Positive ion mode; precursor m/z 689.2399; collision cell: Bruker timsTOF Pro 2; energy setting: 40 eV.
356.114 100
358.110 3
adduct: [2M+Na]+
formula: C17H20ClN3O2
